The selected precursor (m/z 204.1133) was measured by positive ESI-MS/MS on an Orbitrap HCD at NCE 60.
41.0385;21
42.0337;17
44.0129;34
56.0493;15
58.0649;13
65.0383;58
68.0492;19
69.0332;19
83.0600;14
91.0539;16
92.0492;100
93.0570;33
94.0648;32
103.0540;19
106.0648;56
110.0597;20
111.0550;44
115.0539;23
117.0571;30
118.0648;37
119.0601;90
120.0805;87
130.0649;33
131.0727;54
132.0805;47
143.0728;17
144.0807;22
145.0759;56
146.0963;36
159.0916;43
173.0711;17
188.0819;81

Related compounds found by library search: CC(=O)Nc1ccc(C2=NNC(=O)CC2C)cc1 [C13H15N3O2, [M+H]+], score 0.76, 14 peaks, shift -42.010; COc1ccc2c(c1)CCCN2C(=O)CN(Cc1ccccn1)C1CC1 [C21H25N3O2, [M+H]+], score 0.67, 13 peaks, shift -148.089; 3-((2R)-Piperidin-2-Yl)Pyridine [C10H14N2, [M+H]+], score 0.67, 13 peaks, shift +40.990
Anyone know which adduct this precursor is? [M+H]+
What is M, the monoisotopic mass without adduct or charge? 203.1059
What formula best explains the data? C11H13N3O
Chemotaxonomic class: Benzene and substituted derivatives / Aniline and substituted anilines
Identify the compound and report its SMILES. CC1CC(=O)NN=C1c1ccc(N)cc1
